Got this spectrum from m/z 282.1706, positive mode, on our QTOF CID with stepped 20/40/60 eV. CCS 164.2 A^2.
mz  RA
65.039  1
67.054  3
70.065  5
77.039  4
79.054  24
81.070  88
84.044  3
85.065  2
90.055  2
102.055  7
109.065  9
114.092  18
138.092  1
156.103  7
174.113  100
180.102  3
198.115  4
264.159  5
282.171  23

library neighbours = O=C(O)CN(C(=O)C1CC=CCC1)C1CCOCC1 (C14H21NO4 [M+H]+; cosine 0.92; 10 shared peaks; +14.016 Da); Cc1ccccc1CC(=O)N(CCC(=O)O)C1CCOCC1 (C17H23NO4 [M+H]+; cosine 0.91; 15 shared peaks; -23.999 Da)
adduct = [M+H]+
neutral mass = 281.1627
candidate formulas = C15H23NO4 (+2.2 ppm), C13H28FNS2 (-5.0 ppm), C15H24ClN3 (-9.1 ppm); 13 CHNOPSFCl formulas within 10 ppm
formula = C15H23NO4
fragments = 174.113 C8H16NO3+, 114.092 C6H12NO+, 109.065 C7H9O+, 81.070 C6H9+, 79.054 C6H7+
smiles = O=C(O)CCN(C(=O)C1CC=CCC1)C1CCOCC1
